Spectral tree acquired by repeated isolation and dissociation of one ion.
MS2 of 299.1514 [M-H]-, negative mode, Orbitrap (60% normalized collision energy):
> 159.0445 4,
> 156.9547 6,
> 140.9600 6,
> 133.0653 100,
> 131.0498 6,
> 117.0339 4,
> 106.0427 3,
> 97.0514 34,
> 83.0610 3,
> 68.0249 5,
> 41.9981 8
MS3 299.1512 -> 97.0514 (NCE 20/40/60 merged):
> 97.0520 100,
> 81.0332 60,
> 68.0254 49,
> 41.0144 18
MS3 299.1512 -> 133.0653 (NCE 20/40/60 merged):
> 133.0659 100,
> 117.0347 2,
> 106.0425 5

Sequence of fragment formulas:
C16H19N4O2- -(C13H14O2)-> C3H5N4-
C16H19N4O2- -(C7H10N4O)-> C9H9O-
Question: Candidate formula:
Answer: C16H20N4O2
Question: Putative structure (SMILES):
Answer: CC(C)n1cnnc1CNC(=O)C1CCOc2ccccc21
